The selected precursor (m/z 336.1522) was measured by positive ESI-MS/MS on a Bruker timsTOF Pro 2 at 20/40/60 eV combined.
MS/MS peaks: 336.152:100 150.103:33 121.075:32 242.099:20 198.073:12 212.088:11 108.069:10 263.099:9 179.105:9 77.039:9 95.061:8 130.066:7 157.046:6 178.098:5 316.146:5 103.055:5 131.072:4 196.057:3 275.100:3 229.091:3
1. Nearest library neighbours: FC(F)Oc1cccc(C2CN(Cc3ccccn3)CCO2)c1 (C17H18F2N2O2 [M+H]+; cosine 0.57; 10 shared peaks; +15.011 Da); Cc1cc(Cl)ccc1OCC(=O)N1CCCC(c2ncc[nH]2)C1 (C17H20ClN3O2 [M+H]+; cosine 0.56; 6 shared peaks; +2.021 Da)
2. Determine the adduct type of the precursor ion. [M+H]+
3. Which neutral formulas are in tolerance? C17H19F2N3O2 (+1.2 ppm), C14H26ClN3O2S (+4.5 ppm), C11H22ClN7O3 (-7.0 ppm); 46 CHNOPSFCl formulas within 10 ppm
4. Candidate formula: C17H19F2N3O2
5. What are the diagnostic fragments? 77.039 = phenyl
6. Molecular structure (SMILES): Cc1ccc(CN2CCOC(c3cccc(OC(F)F)c3)C2)nn1
